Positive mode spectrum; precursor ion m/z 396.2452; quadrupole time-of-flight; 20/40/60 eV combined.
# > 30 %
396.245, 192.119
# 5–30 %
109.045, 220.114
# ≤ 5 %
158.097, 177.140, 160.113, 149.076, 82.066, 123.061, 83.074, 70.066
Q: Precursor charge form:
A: [M+H]+
Q: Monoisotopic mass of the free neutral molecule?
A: 395.2373
Q: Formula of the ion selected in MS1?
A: C24H31FN3O+
Q: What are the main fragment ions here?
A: 220.114 C13H15FNO+; 192.119 C12H15FN+; 109.045 C7H6F+
Q: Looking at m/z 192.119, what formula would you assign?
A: C12H15FN+
Q: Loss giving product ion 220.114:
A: C11H16N2
Q: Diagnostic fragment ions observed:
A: 109.045 = fluorobenzyl
Q: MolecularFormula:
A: C24H30FN3O
Q: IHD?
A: 11
Q: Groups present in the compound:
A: amide; tertiary amine; aniline nitrogen; benzene ring; pyrrolidine; aryl fluoride
Q: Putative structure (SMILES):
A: O=C(CN1CCCC1Cc1ccc(F)cc1)NCC1CCN(c2ccccc2)C1
